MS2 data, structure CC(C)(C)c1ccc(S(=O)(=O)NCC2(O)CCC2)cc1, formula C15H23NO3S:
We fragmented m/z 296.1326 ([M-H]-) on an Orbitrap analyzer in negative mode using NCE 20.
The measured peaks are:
296.132[999] C15H22NO3S-;197.063[106] C10H13O2S-;212.074[23] C10H14NO2S-
